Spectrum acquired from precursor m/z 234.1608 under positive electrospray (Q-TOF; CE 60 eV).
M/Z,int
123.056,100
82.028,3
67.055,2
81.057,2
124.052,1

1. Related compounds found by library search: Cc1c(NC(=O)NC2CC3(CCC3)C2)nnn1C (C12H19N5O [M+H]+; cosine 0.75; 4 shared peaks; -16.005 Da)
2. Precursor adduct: [M+H-NH3]+
3. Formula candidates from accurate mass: C10H23FN4O2 (-1.7 ppm), C13H22N4O (+2.8 ppm), C11H27N2O2P (-3.8 ppm), C12H27ClN2O (-4.5 ppm), C12H26O5 (+8.2 ppm)
4. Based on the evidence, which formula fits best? C13H22N4O
5. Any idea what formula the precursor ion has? C13H20N3O+
6. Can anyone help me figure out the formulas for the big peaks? 123.056 C6H7N2O+
7. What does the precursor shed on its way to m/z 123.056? C7H13N
8. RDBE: 5
9. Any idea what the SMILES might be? Cc1c(C(=O)N2CCCC(C)C2CN)cnn1C
10. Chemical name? 1-[1-(1,5-dimethyl-1H-pyrazole-4-carbonyl)-3-methylpiperidin-2-yl]methanamine
